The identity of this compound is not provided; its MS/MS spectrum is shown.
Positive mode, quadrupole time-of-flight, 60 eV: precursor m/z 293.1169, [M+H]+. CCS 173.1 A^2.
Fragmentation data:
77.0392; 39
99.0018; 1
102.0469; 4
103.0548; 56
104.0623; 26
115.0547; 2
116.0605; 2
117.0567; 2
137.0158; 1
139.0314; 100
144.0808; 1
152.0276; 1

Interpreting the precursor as [M+H]+ gives M = 293.1169 - 1.0073, i.e. 292.1096 Da.
formula_candidates=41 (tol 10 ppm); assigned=C14H17ClN4O; error=+1.8 ppm; rdbe=8
MS2 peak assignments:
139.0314 C8H8Cl+, loss of C6H10N4O
104.0623 C8H8+, loss of C6H10ClN4O
103.0548 C8H7+, loss of C6H11ClN4O
102.0469 C8H6+, loss of C6H12ClN4O
77.0392 C6H5+, loss of C8H13ClN4O; phenyl
The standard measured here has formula C14H17ClN4O and structure N(C)C(=O)Cn1cc(NCc2ccc(Cl)cc2C)cn1.
